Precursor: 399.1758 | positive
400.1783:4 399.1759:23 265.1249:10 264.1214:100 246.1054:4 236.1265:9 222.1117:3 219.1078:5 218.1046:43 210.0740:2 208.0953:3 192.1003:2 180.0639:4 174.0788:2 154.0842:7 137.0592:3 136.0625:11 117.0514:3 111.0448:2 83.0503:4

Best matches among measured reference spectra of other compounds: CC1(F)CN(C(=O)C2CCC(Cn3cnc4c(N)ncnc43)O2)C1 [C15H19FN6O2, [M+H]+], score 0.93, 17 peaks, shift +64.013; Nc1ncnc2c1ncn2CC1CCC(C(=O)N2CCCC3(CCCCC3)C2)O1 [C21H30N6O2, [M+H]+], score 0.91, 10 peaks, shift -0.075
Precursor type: [M+H]+
Monoisotopic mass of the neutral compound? 398.1678
What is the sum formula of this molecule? C17H21F3N6O2
Assign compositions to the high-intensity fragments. 264.1214 C12H17F3NO2+; 236.1265 C11H17F3NO+; 154.0842 C6H11F3N+
Equivalents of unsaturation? 9
Proposed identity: rac-9-{[(2R,5S)-5-[3-methyl-3-(2,2,2-trifluoroethyl)azetidine-1-carbonyl]oxolan-2-yl]methyl}-9H-purin-6-amine
Annotation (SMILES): CC1(CC(F)(F)F)CN(C(=O)C2CCC(Cn3cnc4c(N)ncnc43)O2)C1
MS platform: Bruker timsTOF Pro 2
Which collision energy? 40 eV
CCS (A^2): 188.9
